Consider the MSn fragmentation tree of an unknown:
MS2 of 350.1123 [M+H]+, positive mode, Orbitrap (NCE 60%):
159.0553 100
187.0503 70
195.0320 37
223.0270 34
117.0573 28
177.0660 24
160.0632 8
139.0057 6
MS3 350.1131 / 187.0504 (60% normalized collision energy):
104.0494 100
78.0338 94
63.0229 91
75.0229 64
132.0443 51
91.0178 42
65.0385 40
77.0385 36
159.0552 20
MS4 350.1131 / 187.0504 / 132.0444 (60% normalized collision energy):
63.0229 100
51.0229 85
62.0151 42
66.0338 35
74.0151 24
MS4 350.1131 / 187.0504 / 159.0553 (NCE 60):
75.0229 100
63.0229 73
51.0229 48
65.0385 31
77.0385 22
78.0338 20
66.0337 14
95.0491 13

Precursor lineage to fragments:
C14H17ClN7O2+, minus C4H10ClN5 gives C10H7N2O2+, minus C2HNO gives C8H6NO+
C14H17ClN7O2+, minus C4H10ClN5 gives C10H7N2O2+, minus CO gives C9H7N2O+
Formula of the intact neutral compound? C14H16ClN7O2
Proposed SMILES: CN(C)c1n[nH]c(NC(=O)c2ccc(Cl)c(N3CCNC3=O)c2)n1
